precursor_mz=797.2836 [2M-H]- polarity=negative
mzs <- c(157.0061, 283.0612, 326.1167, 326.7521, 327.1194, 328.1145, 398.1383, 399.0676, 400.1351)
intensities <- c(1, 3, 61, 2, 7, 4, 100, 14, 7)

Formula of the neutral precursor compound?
C19H26ClNO6
Inferred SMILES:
COc1cc(C(=O)N(CCC(=O)O)C2CCOCC2)cc(Cl)c1OC(C)C
Instrument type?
Bruker timsTOF Pro 2
Which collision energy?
20/40/60 eV combined
CCS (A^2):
277.6
